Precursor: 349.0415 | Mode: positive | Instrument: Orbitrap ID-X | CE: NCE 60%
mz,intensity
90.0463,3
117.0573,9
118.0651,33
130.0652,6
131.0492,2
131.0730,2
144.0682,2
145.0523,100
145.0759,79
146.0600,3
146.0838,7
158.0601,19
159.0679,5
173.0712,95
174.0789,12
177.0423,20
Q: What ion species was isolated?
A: [M+H]+
Q: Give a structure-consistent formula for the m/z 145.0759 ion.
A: C9H9N2+
Q: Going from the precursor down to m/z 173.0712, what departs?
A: C6H5ClO2S
Q: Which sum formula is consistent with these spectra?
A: C16H13ClN2O3S
Q: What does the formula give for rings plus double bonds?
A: 11
Q: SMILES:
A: O=S(=O)(NCc1ccc(-c2ccoc2)nc1)c1ccccc1Cl
